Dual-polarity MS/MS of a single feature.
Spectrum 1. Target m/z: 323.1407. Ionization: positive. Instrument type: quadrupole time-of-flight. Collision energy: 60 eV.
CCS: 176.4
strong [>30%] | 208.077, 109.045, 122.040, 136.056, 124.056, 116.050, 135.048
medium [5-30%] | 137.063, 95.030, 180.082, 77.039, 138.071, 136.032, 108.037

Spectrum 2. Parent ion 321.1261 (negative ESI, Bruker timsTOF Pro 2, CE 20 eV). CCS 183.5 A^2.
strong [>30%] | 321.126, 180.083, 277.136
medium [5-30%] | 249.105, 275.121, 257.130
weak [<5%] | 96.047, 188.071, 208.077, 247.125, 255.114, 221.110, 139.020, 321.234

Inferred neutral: 322.1334 from 323.1407 as [M+H]+, 322.1334 from 321.1261 as [M-H]-
Question: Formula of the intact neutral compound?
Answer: C16H19FN2O4
Question: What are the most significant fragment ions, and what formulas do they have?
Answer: from the [M+H]+ precursor, 208.077 C11H11FNO2+; 136.056 C8H7FN+; 124.056 C7H7FN+; 122.040 C7H5FN+; 109.045 C7H6F+
Question: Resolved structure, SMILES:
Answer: O=C(O)C1CCCN1C(=O)c1ccc(N2CCOCC2)c(F)c1
